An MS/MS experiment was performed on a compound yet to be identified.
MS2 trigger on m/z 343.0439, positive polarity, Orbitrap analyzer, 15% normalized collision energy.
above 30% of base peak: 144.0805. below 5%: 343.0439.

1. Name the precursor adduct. [M+H]+
2. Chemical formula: C17H15BrN2O
3. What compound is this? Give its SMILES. [nH]1c(C)cc2cc(CNC(=O)c3ccc(Br)cc3)ccc12
